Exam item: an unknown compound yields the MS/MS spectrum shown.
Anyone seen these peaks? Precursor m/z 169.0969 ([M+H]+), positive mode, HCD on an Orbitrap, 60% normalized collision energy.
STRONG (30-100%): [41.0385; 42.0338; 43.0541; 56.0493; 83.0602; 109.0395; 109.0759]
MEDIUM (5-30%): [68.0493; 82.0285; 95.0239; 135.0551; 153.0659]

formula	C8H12N2O2
smiles	CC(C)c1nn(C)cc1C(=O)O
